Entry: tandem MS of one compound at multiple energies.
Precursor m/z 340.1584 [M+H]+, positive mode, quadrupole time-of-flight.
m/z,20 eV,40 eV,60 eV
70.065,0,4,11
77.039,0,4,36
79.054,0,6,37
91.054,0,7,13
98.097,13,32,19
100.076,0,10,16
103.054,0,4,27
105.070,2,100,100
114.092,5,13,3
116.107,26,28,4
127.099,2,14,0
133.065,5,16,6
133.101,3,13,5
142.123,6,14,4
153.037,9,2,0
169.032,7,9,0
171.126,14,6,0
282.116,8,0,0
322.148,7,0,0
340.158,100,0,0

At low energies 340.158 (C17H26NO4S+) dominates the spectrum; 105.070 (C8H9+) does so at high energies.
Formula:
C17H25NO4S
Which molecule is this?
2-(2,4-dimethylbenzenesulfonyl)-1-(2,6-dimethylmorpholin-4-yl)propan-1-one
Connectivity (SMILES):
C(C)(C(=O)N1CC(C)OC(C)C1)S(=O)(=O)c1ccc(C)cc1C
